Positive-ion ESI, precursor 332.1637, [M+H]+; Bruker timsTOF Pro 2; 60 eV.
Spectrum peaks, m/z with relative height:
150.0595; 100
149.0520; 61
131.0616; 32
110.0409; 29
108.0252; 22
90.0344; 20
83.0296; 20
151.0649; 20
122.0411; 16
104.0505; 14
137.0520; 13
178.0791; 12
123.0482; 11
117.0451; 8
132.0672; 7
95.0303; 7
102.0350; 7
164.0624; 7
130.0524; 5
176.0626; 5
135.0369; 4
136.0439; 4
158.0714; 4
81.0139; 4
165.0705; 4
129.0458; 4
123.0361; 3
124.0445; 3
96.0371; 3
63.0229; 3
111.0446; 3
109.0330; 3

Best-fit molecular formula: C15H18FN7O
Deduced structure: Cc1nnnn1-c1cc(NCc2nc(CC(C)C)no2)ccc1F
